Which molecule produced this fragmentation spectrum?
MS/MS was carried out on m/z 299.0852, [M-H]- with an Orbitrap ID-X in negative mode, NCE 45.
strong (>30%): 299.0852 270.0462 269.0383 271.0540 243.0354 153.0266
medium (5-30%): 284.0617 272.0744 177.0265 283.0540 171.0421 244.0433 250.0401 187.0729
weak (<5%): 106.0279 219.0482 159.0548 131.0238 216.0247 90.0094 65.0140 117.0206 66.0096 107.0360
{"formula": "C14H10F2N6", "name": "Cruzain-IN-1", "smiles": "CCn1cnc2c(Nc3cc(F)cc(F)c3)nc(C#N)nc21"}
